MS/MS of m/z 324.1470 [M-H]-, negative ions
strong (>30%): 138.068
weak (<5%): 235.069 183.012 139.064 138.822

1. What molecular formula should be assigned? C17H19N5O2
2. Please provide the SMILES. Cc1nnc2n1CC(C(N)=O)N(C(=O)C1Cc3ccccc3C1)C2
3. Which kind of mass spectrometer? Bruker timsTOF Pro 2
4. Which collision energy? 40 eV
5. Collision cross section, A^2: 189.0
